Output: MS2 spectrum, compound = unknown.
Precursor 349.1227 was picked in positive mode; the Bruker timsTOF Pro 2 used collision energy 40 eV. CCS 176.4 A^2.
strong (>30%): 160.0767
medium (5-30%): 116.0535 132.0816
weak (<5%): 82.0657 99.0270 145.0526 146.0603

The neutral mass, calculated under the [M+H]+ assumption, is 349.1227 - 1.0073 = 348.1154 Da.
formula_candidates=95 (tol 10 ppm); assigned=C17H20N2O4S; error=+3.0 ppm; rdbe=9
Major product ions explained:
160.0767 C10H10NO+, loss of C7H11NO3S
132.0816 C9H10N+, loss of C8H11NO4S
116.0535 C5H10NS+, loss of C12H11NO4
82.0657 C5H8N+, loss of C12H13NO4S
Cleavage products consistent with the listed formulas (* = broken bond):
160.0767 *C1CC(=O)N(C)c2ccccc21
116.0535 *NC1(*)CCSCC1
Answer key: 4-(1-methyl-2-oxo-1,2,3,4-tetrahydroquinoline-4-amido)thiane-4-carboxylic acid (C17H20N2O4S); SMILES CN1C(=O)CC(C(=O)NC2(C(=O)O)CCSCC2)c2ccccc21
